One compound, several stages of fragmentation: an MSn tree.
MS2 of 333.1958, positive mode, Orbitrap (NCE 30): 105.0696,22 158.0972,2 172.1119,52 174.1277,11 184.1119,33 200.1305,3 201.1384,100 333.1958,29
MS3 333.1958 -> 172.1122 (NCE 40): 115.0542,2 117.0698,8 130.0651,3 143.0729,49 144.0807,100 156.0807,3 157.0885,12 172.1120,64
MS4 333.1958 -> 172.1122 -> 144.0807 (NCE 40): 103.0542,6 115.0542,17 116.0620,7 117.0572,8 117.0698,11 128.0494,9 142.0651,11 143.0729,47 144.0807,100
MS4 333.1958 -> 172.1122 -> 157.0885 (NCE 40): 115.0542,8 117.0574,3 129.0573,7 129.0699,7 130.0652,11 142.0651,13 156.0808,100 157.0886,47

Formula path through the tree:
C22H25N2O+ -(C10H11NO)-> C12H14N+ -(C2H4)-> C10H10N+
C22H25N2O+ -(C10H11NO)-> C12H14N+ -(CH3)-> C11H11N+
{"adduct": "[M+H]+", "formula": "C22H24N2O", "name": "1-(1-ETHYL-1,3,4,6-TETRAHYDRO-5H-AZEPINO[5,4,3-CD]INDOL-5-YL)-2-(2-METHYLPHENYL)-1-ETHANONE", "smiles": "C1CN(C(=O)Cc2ccccc2C)Cc2cccc3c2c1cn3CC"}
